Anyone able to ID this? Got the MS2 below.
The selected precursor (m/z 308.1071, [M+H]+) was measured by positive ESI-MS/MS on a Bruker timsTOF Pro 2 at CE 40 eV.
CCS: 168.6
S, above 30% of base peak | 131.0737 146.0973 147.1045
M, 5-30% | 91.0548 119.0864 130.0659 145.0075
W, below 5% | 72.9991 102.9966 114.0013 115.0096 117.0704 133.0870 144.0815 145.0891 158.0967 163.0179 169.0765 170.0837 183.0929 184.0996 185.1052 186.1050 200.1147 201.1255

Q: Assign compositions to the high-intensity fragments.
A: 147.1045 C10H13N+; 146.0973 C10H12N+; 145.0075 C4H5N2O2S+; 144.0815 C10H10N+; 131.0737 C9H9N+; 130.0659 C9H8N+; 119.0864 C9H11+; 91.0548 C7H7+
Q: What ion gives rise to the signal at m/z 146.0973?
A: C10H12N+
Q: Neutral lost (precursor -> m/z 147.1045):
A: C4H5N2O3S
Q: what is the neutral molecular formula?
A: C14H17N3O3S
Q: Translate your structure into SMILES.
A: Cc1cc2c(cc1C)N(S(=O)(=O)c1c(N)noc1C)CC2
